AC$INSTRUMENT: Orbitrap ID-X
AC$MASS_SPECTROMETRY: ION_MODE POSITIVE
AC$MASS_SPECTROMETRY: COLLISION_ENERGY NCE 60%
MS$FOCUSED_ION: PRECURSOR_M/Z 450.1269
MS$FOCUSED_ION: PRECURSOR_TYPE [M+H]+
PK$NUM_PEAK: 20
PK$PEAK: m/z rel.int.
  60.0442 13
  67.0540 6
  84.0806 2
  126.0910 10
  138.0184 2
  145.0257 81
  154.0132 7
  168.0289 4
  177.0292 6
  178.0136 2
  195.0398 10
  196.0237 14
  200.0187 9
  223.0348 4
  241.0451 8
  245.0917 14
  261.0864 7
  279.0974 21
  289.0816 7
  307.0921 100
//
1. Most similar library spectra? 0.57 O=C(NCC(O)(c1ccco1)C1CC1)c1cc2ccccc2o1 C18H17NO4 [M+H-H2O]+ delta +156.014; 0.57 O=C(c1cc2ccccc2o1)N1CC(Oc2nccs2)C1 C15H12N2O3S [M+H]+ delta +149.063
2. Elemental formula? C21H18F3N3O5
3. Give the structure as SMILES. O=C(NCc1c(F)cc(F)cc1F)c1cn2c(c(O)c1=O)C(=O)N1C3CCC(C3)OC1C2
4. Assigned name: Bictegravir
